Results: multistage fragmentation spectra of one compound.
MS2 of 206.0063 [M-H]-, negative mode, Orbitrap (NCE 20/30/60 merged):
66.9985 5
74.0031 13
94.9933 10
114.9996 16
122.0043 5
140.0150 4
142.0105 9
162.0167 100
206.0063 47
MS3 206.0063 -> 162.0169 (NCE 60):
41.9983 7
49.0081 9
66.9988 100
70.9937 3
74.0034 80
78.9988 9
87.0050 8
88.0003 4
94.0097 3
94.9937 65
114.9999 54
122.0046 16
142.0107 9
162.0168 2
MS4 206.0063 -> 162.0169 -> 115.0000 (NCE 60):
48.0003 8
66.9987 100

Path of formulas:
C7H3F3NO3- -(CO2)-> C6H3F3NO- -(CH2FN)-> C5HF2O-
Formula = C7H4F3NO3
Smiles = FC(F)(F)c1c[nH]c(=O)c(C(=O)O)c1
